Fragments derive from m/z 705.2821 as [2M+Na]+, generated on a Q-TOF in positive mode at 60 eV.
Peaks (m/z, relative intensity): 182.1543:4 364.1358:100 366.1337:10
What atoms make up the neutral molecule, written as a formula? C17H24FNO3S
Resolved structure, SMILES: CC1(C)CCC(C(=O)NCCS(=O)(=O)c2ccc(F)cc2)CC1
Name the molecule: N-[2-(4-fluorobenzenesulfonyl)ethyl]-4,4-dimethylcyclohexane-1-carboxamide
